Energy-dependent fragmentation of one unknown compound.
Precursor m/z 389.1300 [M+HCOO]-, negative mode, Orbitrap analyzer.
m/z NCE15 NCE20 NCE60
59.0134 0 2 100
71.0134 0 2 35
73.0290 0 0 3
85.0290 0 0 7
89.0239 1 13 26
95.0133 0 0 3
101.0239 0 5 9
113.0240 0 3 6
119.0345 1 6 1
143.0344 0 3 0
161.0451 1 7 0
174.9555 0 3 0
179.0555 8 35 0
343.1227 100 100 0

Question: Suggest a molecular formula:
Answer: C12H24O11
Question: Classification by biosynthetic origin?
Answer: Carbohydrates > Saccharides
Question: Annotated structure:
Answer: OCC(O)C(O)C(OC1OC(CO)C(O)C(O)C1O)C(O)CO
